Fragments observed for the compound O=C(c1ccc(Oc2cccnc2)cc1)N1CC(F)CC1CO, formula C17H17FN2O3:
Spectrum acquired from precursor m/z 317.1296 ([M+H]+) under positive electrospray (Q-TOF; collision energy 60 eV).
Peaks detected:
+++ 30-100%: 115.055, 141.058, 142.066, 198.055
++ 5-30%: 78.035, 89.039, 116.050, 121.029, 169.052, 170.060, 171.069
+ 0-5%: 102.072, 104.027, 140.050
Ion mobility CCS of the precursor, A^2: 179.5
